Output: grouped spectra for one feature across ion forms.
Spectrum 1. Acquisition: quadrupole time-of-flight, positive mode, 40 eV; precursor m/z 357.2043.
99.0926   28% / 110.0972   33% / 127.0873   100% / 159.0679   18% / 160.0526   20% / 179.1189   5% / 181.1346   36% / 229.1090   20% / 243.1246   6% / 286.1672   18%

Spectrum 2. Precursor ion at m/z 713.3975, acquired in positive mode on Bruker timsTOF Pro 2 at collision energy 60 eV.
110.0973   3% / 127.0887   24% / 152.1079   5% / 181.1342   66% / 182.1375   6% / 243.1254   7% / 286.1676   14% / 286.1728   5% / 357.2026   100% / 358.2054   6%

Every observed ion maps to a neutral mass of 356.1970 from 357.2043 as [M+H]+, 356.1951 from 713.3975 as [2M+H]+.
{"formula": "C18H24N6O2", "fragments": "from the [M+H]+ precursor, 181.1346 C10H17N2O+, 160.0526 C8H6N3O+, 127.0873 C6H11N2O+, 110.0972 C7H12N+, 99.0926 C5H11N2+", "smiles": "CN1CCC(N2CCC(NC(=O)c3ccnc4c3ncn4C)CC2)C1=O"}
